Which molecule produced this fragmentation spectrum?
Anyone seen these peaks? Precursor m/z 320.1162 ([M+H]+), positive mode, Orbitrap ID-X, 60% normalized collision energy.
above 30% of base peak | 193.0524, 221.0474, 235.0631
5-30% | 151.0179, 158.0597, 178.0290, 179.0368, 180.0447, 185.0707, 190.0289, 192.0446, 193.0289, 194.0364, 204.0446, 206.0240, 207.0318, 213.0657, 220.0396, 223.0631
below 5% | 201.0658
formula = C16H18ClN3O2
groups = amide; methoxy; benzene ring; pyridine; aryl chloride
smiles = COc1ccc2ncc(Cl)c(N(C)CC(=O)NC3CC3)c2c1
